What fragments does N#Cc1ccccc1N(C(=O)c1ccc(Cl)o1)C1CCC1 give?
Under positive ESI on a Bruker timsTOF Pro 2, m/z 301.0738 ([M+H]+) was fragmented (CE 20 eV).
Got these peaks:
128.974:100[C5H2ClO2+] 156.081:23[C11H10N+] 174.092:13[C11H12NO+] 229.017:22[C12H6ClN2O+] 237.103:25[C15H13N2O+] 247.028:92[C12H8ClN2O2+] 265.098:40[C16H13N2O2+] 301.075:38[C16H14ClN2O2+]
